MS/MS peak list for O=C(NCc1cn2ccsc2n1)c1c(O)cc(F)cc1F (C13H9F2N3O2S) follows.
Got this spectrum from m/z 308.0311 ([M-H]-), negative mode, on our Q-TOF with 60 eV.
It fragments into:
89.0036(100)
109.0099(14)
129.0152(82)
